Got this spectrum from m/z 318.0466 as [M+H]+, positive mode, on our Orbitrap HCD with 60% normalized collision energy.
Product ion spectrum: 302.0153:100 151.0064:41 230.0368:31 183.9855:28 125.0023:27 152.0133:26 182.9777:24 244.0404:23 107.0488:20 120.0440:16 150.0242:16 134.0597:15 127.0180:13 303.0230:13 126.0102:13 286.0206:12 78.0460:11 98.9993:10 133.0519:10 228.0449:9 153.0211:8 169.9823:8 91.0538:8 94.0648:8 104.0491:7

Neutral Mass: 317.0390
Fragments: 303.0230 C14H10ClN3OS+; 302.0153 C14H9ClN3OS+; 286.0206 C14H9ClN3S+; 107.0488 C7H7O+; 91.0538 C7H7+; 78.0460 C6H6+
Neutral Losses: CH3 (a methyl radical) to 303.0230, CH4O (methanol) to 286.0206
Formula: C15H12ClN3OS
Rdbe: 11
Smiles: c1cccc(OC)c1-c1n[nH]c(=S)n1-c1ccc(Cl)cc1
